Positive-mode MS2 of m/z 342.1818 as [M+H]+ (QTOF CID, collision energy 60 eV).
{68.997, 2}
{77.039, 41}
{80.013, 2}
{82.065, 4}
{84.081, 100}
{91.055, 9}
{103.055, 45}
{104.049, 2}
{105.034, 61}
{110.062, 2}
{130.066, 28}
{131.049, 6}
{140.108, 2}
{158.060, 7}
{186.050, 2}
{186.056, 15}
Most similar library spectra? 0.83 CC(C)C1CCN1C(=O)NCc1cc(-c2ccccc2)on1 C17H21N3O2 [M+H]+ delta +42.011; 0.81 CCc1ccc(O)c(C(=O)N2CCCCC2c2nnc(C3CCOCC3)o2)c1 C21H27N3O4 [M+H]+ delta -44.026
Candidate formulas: C19H23N3O3 (+1.7 ppm), C10H28N7O2PS (-5.2 ppm), C14H23F4N3O2 (+5.5 ppm), C17H22F3N3O (+8.9 ppm), C16H24F5NO (-9.6 ppm); 40 CHNOPSFCl formulas within 10 ppm
What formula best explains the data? C19H23N3O3
Informative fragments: 84.081 = tetrahydropyridinium (piperidine type); 77.039 = phenyl
SMILES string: CCC(=O)NC1CCCN(C(=O)Cc2cc(-c3ccccc3)on2)C1
Which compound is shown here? N-{1-[2-(5-phenyl-1,2-oxazol-3-yl)acetyl]piperidin-3-yl}propanamide
